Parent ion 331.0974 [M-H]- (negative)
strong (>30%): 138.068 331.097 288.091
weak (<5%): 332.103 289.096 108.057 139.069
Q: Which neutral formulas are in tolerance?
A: C11H14F2N6O4 (+0.7 ppm), C9H16F4N6OS (+1.3 ppm), C16H17ClN4O2 (+2.0 ppm), C11H22F2N2O3S2 (+2.1 ppm), C12H10F2N10 (-3.4 ppm); 79 CHNOPSFCl formulas within 10 ppm
Q: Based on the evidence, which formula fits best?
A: C16H17ClN4O2
Q: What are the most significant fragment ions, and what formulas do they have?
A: 138.068 C6H8N3O-
Q: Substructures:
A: methoxy, urea, benzene ring, pyrimidine, aryl chloride
Q: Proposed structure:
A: COCc1cc(NC(=O)N2CCc3cc(Cl)ccc3C2)ncn1
Q: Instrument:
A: Bruker timsTOF Pro 2
Q: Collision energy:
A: 20 eV
Q: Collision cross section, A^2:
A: 185.3
